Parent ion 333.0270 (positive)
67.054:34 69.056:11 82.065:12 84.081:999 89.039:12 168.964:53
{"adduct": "[M+H]+", "formula": "C12H17BrN2O2S", "fragments": "168.964 C7H6Br+, 84.081 C5H10N+, 67.054 C5H7+", "smiles": "Cc1cccc(S(=O)(=O)NC(CN)C2CC2)c1Br", "instrument": "Bruker timsTOF Pro 2", "collision_energy": "40 eV", "ccs": "165.9"}
